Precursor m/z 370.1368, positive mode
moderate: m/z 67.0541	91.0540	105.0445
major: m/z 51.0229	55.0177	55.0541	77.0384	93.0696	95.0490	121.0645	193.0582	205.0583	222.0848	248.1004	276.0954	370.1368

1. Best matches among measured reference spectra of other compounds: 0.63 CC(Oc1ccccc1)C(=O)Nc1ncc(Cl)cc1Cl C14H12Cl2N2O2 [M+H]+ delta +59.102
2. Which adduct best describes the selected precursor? [M+H]+
3. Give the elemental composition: C17H18F3N3O3
4. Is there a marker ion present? 77.0384 = phenyl
5. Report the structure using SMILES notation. CC(Oc1ccccc1)C(=O)N1CCCC(c2nnc(C(F)(F)F)o2)C1
6. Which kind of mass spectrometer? Orbitrap ID-X, MSn scans merged into one pseudo-MS2
7. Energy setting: NCE 20/30/40/60 merged
